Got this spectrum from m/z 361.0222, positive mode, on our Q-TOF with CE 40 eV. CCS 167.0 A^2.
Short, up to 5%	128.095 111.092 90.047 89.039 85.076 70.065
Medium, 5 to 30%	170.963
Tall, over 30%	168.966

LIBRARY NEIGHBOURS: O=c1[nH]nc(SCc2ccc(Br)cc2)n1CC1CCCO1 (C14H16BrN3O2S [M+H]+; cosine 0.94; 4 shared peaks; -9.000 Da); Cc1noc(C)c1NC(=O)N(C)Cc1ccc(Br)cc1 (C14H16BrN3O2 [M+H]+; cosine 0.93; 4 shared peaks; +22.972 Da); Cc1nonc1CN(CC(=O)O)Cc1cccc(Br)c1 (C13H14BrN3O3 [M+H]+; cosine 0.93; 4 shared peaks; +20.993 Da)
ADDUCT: [M+H]+
FORMULA: C13H17BrN2O3S
FRAGMENTS: 168.966 C7H6Br+, 128.095 C6H12N2O+
GROUPS: amide, sulfone, primary amine, benzene ring, pyrrolidine, aryl bromide
NAME: 1-(3-aminopyrrolidin-1-yl)-2-[(3-bromophenyl)methanesulfonyl]ethan-1-one
SMILES: NC1CCN(C(=O)CS(=O)(=O)Cc2cccc(Br)c2)C1
